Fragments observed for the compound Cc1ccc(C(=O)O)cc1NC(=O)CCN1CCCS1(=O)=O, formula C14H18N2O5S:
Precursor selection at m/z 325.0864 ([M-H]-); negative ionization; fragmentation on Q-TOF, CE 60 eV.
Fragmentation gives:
63.9632	277 O2S-
64.9708	492 HO2S-
90.9855	135 C2H3O2S-
91.9816	999 CH2NO2S-
106.0667	370 C7H8N-
118.0659	33 C8H8N-
120.0118	594 C3H6NO2S-
132.0453	34 C8H6NO-
142.0640	23
145.0521	20
146.0602	24 C9H8NO-
